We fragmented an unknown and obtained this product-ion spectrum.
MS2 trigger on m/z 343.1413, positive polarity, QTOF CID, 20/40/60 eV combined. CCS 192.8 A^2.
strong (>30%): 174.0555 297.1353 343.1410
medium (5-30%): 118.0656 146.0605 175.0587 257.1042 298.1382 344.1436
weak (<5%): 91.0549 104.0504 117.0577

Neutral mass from [M+H]+: 343.1413 - 1.0073 = 342.1340 Da.
Note: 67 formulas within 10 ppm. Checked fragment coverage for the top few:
C10H18N10O2S +1.6 ppm, 89%
C17H18N4O4 +3.6 ppm, 94%
C12H19ClN8O2 +6.1 ppm, 89%
C11H19N8O3P +6.6 ppm, 94%
Fragment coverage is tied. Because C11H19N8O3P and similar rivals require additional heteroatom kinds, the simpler C17H18N4O4 is chosen (+3.6 ppm; RDBE 11).
Proposed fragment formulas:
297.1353 C16H17N4O2+, loss of formic acid (or H2O + CO) (CH2O2)
257.1042 C13H13N4O2+, loss of C4H6O2
174.0555 C10H8NO2+, loss of C7H11N3O2
146.0605 C9H8NO+, loss of C8H11N3O3
118.0656 C8H8N+, loss of C9H11N3O4
Pieces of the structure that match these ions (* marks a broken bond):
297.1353 *C(C)(C)n1cc(NC(=O)c2ccc3c(c2)CCC(=O)N3)cn1
257.1042 *n1cc(NC(=O)c2ccc3c(c2)CCC(=O)N3)cn1
174.0555 *C(=O)c1ccc2c(c1)CCC(=O)N2
146.0605 *c1ccc2c(c1)CCC(=O)N2
Hence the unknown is CC(C)(C(=O)O)n1cc(NC(=O)c2ccc3c(c2)CCC(=O)N3)cn1, corresponding to C17H18N4O4.
